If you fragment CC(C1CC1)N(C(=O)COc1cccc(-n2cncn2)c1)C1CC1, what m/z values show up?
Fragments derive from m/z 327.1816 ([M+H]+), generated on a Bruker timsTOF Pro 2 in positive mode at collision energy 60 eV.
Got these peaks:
79.042/0.71 "C5H5N+";106.053/0.28;133.064/0.65 "C9H9O+";145.064/0.30;146.072/0.21 "C8H8N3+"
161.059/0.35;162.067/0.74 "C8H8N3O+";174.067/1.00 "C9H8N3O+"
Ion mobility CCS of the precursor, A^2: 181.2
